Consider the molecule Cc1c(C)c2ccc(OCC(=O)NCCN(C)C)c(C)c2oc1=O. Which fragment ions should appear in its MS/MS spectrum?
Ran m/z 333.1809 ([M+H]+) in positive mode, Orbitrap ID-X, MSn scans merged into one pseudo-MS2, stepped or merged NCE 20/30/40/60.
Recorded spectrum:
BIG PEAKS [over 30%]: 288.1229 [C16H18NO4+], 333.1805 [C18H25N2O4+], 85.0520 [C4H7NO+], 217.0859 [C13H13O3+] | MID-SIZE PEAKS [5 to 30%]: 58.0650 [C3H8N+], 189.0909 [C12H13O2+], 161.0960 [C11H13O+], 44.0495 [C2H6N+], 46.0650 [C2H8N+], 72.0443 [C3H6NO+] | SMALL PEAKS [up to 5%]: 105.0698, 57.0573 [C3H7N+]
